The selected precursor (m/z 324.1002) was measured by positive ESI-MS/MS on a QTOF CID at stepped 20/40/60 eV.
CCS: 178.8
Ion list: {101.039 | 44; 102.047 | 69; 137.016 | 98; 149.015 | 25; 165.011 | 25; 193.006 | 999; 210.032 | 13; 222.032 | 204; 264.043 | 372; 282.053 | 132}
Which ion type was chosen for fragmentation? [M+H]+. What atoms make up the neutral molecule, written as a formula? C16H18ClNO4. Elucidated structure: c1c(Cl)ccc2oc(C(=O)NCCC(=O)OC(C)C)c(C)c12.
